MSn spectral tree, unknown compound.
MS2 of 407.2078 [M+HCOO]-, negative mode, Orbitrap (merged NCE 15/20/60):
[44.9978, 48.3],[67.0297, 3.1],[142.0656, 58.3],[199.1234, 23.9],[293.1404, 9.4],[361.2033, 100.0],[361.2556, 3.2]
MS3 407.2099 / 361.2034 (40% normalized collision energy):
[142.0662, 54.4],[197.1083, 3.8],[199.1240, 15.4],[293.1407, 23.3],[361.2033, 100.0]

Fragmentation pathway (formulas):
C23H27N4O3-, minus CH2O2 gives C22H25N4O-
Formula	C22H26N4O
Smiles	O=C(c1ccnn1C1CCCC1)N1CCC(c2c[nH]c3ccccc23)CC1
